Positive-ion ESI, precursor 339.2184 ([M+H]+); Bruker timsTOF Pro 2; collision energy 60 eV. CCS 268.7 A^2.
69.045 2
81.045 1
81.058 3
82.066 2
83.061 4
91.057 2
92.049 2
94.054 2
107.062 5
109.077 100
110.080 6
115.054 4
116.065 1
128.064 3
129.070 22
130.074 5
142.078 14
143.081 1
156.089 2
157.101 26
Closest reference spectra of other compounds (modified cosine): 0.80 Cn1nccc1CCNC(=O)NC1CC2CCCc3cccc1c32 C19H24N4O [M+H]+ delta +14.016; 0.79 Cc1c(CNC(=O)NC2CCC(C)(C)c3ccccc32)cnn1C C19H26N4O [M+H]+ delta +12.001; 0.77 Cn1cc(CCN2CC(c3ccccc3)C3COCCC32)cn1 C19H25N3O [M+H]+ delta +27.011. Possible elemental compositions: C20H26N4O (+1.4 ppm), C16H34O5S (-4.6 ppm), C15H26F4N4 (+5.2 ppm), C14H28F2N4O3 (-5.4 ppm), C16H32ClFN2O2 (-7.4 ppm); 26 CHNOPSFCl formulas within 10 ppm. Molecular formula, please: C20H26N4O. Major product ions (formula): 157.101 C12H13+; 142.078 C11H10+; 129.070 C10H9+; 109.077 C6H9N2+; 107.062 C6H7N2+. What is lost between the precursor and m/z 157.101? C8H14N4O. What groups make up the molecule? urea, benzene ring, pyrazole. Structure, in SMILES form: CC(c1cnn(C)c1)N(C)C(=O)NC1CC2CCCc3cccc1c32.
